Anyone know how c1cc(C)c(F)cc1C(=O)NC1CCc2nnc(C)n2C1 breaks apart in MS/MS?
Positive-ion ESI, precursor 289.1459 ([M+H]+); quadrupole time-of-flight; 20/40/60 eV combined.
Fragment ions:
data = [
    (289.1479,100,"C15H18FN4O+"),
    (137.0408,37,"C8H6FO+"),
    (109.0453,29,"C7H6F+"),
    (136.0876,21),
    (154.0982,8),
    (83.0295,6),
    (110.0719,2),
    (97.0641,2)
]
